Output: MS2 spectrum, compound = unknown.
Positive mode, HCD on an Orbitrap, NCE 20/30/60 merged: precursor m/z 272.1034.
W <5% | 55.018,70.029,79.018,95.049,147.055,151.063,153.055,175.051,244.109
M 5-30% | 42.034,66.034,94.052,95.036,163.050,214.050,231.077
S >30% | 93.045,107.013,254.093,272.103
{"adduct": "[M+H]+", "formula": "C14H13N3O3", "rdbe": "10", "groups": "amide; benzene ring; pyrimidine", "smiles": "Cc1nccc(C(=O)Nc2ccc3c(c2)OCCO3)n1", "name": "N-(2,3-dihydro-1,4-benzodioxin-6-yl)-2-methylpyrimidine-4-carboxamide"}
